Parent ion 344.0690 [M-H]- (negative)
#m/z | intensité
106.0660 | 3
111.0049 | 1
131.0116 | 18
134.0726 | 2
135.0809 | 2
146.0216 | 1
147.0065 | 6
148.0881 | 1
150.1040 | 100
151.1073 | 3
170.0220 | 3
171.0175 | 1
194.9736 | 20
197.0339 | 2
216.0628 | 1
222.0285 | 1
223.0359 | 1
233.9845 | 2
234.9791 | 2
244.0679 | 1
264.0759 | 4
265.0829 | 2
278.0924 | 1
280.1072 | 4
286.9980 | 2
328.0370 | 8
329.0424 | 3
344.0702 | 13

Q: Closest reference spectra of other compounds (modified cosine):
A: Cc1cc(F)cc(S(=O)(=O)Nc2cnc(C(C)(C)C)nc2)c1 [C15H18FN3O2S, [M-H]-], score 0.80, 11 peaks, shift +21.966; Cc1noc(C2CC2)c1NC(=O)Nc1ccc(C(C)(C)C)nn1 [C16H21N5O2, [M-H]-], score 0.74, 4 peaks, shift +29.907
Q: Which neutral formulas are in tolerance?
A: C20H7N7 (0.0 ppm), C14H14F3N3O2S (+1.1 ppm), C9H9F6N7O (-2.9 ppm), C15H17ClFNO5 (-4.8 ppm), C13H16FN3O5S (-9.3 ppm); 95 CHNOPSFCl formulas within 10 ppm
Q: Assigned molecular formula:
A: C14H14F3N3O2S
Q: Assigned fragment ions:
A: 194.9736 C6H2F3O2S-, 150.1040 C8H12N3-, 131.0116 C6H2F3-
Q: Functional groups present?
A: sulfonamide, benzene ring, aryl fluoride
Q: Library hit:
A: N-(6-tert-butylpyridazin-3-yl)-3,4,5-trifluorobenzene-1-sulfonamide
Q: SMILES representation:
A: CC(C)(C)c1ccc(NS(=O)(=O)c2cc(F)c(F)c(F)c2)nn1
Q: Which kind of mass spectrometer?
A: Bruker timsTOF Pro 2
Q: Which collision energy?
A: 40 eV
Q: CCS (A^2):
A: 175.7
